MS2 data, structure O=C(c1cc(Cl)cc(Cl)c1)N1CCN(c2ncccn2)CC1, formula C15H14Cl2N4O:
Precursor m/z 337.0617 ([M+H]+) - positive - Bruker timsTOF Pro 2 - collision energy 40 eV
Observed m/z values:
# BIG PEAKS [> 30 %]
172.956 [C7H3Cl2O+]
# MID-SIZE PEAKS [5–30 %]
122.072 [C6H8N3+] 144.961 [C6H3Cl2+]
# SMALL PEAKS [≤ 5 %]
96.056 [C4H6N3+] 163.099 [C8H11N4+] 215.997 [C9H8Cl2NO+]
